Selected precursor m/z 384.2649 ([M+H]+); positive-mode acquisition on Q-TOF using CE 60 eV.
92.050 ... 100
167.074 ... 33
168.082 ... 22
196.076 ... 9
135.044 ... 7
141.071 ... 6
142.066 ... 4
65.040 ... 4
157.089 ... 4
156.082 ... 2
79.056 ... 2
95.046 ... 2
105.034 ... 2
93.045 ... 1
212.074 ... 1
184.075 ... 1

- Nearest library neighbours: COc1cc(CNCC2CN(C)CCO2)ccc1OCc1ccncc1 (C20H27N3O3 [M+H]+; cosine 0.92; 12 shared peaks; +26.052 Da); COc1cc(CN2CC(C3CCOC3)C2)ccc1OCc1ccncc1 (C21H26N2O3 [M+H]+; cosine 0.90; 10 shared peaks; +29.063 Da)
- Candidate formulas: C16H33N9S (-0.9 ppm), C23H33N3O2 (+0.9 ppm), C18H33F4N3O (+4.3 ppm), C17H38ClN3O4 (+6.6 ppm), C19H39ClFNO3 (-6.9 ppm); 32 CHNOPSFCl formulas within 10 ppm
- State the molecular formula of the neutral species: C23H33N3O2
- What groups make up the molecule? methoxy, secondary amine, benzene ring, pyridine, piperidine
- Putative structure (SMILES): COc1cc(CNC2CC(C)(C)NC(C)(C)C2)ccc1OCc1ccncc1
